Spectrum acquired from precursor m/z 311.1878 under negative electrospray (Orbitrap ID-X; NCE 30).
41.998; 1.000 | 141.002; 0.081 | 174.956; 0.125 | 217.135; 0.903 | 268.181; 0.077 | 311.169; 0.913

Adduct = [M-H]-
Candidate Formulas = C18H24N4O (+0.2 ppm), C10H26ClFN8 (-0.7 ppm), C8H22F2N10O (+1.5 ppm), C10H28N6O3S (+2.3 ppm); 9 CHNOPSFCl formulas within 5 ppm
Formula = C18H24N4O
Fragments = 217.135 C13H17N2O-; 41.998 CNO-
Smiles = Cc1[nH]ncc1CNC(=O)NC1CCC(c2ccccc2)CC1
